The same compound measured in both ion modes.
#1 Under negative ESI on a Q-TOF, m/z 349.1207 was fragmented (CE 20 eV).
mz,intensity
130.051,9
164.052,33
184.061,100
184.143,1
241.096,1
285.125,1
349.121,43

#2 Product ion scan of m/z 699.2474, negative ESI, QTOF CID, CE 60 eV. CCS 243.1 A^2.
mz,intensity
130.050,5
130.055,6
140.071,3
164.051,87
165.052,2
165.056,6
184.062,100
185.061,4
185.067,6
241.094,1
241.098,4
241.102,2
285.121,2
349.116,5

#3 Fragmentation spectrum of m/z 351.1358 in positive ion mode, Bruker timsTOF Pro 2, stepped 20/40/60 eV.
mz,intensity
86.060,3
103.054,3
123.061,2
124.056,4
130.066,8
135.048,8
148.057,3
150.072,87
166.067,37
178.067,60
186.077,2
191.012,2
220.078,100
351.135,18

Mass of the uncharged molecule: 350.1280 from 349.1207 as [M-H]-, 350.1273 from 699.2474 as [2M-H]-, 350.1285 from 351.1358 as [M+H]+.
- Write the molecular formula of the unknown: C17H19FN2O5
- Label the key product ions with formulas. from the [2M-H]- precursor, 241.098 C14H13N2O2-; 184.062 C8H10NO4-; 164.051 C9H7FNO-; 130.050 C5H8NO3-
- Identity: 4-[3-(6-fluoro-2-oxo-1,2,3,4-tetrahydroquinolin-1-yl)propanoyl]morpholine-2-carboxylic acid
- Molecular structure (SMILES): O=C(O)C1CN(C(=O)CCN2C(=O)CCc3cc(F)ccc32)CCO1
